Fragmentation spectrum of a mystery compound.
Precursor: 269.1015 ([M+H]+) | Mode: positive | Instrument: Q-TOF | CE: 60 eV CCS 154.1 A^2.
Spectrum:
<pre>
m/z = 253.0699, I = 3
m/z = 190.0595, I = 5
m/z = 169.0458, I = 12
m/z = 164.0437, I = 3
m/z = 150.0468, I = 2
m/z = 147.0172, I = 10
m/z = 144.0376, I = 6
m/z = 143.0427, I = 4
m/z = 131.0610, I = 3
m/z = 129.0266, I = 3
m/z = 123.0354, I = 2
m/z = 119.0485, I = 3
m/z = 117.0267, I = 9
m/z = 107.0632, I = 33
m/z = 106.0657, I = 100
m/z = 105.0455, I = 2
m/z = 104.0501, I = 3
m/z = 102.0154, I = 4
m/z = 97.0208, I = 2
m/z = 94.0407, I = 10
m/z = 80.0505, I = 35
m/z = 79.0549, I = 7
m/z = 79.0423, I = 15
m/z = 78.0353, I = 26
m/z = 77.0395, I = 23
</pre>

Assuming [M+H]+, subtracting the adduct gives 269.1015 - 1.0073 = 268.0942 Da for the neutral.
Exam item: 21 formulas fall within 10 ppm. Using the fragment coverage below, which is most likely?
C9H12F4N4O -1.9 ppm, 81%
C12H11F3N4 +2.4 ppm, 78%
C9H13ClN8 -3.5 ppm, 72%
C7H14F2N6OS +9.1 ppm, 78%
Coverage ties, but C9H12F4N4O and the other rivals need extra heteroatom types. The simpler C12H11F3N4 is right (+2.4 ppm; RDBE 8).
Annotated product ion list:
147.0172 C5H2F3N2+, loss of C7H10N2
106.0657 C7H8N+, loss of C5H4F3N3
80.0505 C5H6N+, loss of C7H6F3N3
78.0353 C5H4N+, loss of C7H8F3N3
77.0395 C6H5+, loss of C6H7F3N4
The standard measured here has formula C12H11F3N4 and structure CC(Nc1nccc(C(F)(F)F)n1)c1cccnc1.
